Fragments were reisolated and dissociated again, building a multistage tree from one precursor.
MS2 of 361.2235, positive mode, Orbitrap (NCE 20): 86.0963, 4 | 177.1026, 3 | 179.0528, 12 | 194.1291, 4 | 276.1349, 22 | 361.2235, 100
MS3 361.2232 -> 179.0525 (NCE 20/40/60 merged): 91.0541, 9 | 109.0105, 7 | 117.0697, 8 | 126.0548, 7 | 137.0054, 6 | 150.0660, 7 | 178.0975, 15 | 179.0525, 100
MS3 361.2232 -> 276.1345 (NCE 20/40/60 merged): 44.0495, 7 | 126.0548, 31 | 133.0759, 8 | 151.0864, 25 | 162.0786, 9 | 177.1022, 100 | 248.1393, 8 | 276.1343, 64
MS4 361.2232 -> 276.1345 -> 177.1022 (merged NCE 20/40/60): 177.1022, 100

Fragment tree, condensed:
C19H29N4O3+ -(C5H11N)-> C14H18N3O3+ -(C4H5NO2)-> C10H13N2O+
Adduct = [M+H]+
Formula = C19H28N4O3
Smiles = COc1ccnc(N2CCN(C(=O)C3CC(=O)N(CC(C)C)C3)CC2)c1
